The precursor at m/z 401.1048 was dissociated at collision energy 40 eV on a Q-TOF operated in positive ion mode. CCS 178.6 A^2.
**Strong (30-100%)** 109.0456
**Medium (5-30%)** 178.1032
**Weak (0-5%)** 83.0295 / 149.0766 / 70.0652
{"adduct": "[M+H]+", "formula": "C19H17ClF4N2O", "groups": "amide, tertiary amine, benzene ring, trifluoromethyl, aryl fluoride, aryl chloride", "smiles": "O=C(CN(Cc1ccccc1F)C1CC1)Nc1c(Cl)cccc1C(F)(F)F"}
